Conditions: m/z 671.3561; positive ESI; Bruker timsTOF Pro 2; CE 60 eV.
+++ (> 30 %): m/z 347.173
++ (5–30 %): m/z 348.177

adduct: [2M+Na]+
formula: C20H24N2O2
